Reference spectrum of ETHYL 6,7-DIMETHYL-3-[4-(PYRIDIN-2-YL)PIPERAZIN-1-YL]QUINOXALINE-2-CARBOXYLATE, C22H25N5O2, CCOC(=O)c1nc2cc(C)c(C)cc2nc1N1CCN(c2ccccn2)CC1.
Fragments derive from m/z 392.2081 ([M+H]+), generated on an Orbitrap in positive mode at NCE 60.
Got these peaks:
Abundant (> 30 %): [121.0758 [C7H9N2+] / 200.1180 [C12H14N3+]]
Less abundant (5–30 %): [96.0441 / 107.0601 [C6H7N2+] / 119.0601 [C7H7N2+] / 173.1072 [C11H13N2+] / 198.1023 [C12H12N3+] / 224.1182 [C14H14N3+] / 226.0975 [C13H12N3O+] / 234.1026 [C15H12N3+] / 240.1129 [C14H14N3O+] / 252.1130 [C15H14N3O+]]
